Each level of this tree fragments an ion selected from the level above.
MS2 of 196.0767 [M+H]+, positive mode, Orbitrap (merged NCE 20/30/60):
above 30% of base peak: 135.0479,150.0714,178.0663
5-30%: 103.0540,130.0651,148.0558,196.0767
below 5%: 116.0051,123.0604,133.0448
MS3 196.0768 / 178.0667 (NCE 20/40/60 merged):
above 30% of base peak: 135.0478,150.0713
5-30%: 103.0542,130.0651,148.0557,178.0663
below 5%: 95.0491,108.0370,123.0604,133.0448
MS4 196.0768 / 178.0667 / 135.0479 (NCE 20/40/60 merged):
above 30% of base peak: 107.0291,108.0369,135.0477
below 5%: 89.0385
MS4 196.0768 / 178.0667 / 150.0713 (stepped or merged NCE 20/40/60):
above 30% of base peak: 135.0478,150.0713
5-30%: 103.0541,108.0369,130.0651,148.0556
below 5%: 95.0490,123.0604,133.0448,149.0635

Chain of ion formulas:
C10H11FNO2+, minus H2O gives C10H9FNO+, minus C2H3O gives C8H6FN+
C10H11FNO2+, minus H2O gives C10H9FNO+, minus CO gives C9H9FN+
{"formula": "C10H10FNO2", "smiles": "O=C(O)C1CNc2ccc(F)cc2C1"}
